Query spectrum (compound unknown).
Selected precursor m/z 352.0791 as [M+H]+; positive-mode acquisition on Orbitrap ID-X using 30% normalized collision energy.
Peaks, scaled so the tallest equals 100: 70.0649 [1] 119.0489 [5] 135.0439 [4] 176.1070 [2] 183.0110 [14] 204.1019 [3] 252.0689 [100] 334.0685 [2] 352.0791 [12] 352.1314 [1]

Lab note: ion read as [M+H]+, so M = 352.0791 - 1.0073 = 351.0718 Da.
Against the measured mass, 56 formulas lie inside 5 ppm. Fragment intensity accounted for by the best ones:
C12H18FN3O4S2 -1.3 ppm, 100%
C15H17N3O3S2 +2.0 ppm, 100%
C10H12F3N7O2S -2.0 ppm, 100%
C13H22NO4PS2 -2.7 ppm, 98%
Coverage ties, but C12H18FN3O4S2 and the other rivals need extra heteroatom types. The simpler C15H17N3O3S2 is right (+2.0 ppm; RDBE 9).
Key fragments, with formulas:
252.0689 C12H14NO3S+, loss of C3H4N2S
183.0110 C8H7O3S+, loss of C7H11N3S
119.0489 C8H7O+, loss of C7H11N3O2S2
These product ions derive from Cc1ccc(C(=O)Nc2nccs2)cc1S(=O)(=O)N1CCCC1, molecular formula C15H17N3O3S2.
